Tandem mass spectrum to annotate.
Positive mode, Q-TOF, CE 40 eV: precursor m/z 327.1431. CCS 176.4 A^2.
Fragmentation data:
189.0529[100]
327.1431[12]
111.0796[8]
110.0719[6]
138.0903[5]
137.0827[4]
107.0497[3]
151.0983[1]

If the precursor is [M+H]+, then M = 327.1431 - 1.0073 = 326.1358 Da.
Mass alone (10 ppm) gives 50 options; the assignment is C15H17F3N4O, error +1.2 ppm, RDBE 8.
Explained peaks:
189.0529 C9H8F3O+, loss of C6H10N4
137.0827 C6H9N4+, loss of C9H9F3O
107.0497 C7H7O+, loss of C8H11F3N4; hydroxybenzyl
The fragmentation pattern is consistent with Cc1nnc2n1CCN(Cc1ccc(OCC(F)(F)F)cc1)C2, formula C15H17F3N4O.
